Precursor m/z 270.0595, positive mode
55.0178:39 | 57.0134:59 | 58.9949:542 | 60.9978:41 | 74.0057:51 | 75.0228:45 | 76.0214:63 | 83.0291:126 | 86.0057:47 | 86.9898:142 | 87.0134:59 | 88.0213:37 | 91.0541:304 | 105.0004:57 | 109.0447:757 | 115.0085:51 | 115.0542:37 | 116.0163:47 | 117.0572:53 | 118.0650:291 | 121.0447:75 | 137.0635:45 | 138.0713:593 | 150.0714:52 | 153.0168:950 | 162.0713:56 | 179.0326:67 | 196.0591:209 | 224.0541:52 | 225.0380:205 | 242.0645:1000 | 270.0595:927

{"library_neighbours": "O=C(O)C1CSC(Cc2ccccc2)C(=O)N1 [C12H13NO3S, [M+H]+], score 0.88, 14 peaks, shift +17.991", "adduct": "[M+H]+", "formula": "C12H12FNO3S", "fragments": "242.0645 C11H13FNO2S+; 153.0168 C8H6FS+; 138.0713 C8H9FN+; 109.0447 C7H6F+; 58.9949 C2H3S+", "rdbe": "7", "smiles": "O=C(O)C1CSC(Cc2ccccc2F)C(=O)N1", "instrument": "Orbitrap ID-X, MSn scans merged into one pseudo-MS2", "collision_energy": "merged NCE 15/20/30/40/60"}
